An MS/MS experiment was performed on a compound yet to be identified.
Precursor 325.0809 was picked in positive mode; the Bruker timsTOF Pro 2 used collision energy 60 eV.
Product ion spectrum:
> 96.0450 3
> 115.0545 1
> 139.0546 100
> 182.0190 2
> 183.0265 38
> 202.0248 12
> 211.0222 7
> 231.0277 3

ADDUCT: [M+H]+
FORMULA: C18H13FN2OS
GROUPS: amide; benzene ring; pyridine; aryl fluoride
SMILES: O=C(Nc1ccncc1)c1c(F)cccc1Sc1ccccc1
